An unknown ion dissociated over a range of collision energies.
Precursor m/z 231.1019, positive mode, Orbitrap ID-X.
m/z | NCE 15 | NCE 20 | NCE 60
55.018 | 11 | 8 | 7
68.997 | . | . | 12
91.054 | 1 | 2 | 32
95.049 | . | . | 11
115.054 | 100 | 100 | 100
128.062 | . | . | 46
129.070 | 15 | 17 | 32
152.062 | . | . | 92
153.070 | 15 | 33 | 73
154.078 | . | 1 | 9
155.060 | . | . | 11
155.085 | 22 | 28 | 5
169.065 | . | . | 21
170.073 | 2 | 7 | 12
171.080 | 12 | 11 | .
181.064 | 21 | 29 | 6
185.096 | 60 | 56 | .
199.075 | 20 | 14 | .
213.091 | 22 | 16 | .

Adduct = [M+H]+
Fragments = 213.091 C14H13O2+; 199.075 C13H11O2+; 185.096 C13H13O+; 181.064 C13H9O+; 171.080 C12H11O+; 170.073 C12H10O+; 169.065 C12H9O+; 155.085 C12H11+
Formula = C14H14O3
Class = Phenylpropanoids and polyketides / Kavalactones
Np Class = Shikimates and Phenylpropanoids > Styrylpyrones
Smiles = COC1=CC(=O)OC(C=Cc2ccccc2)C1
Name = Kawain
Main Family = Piperaceae
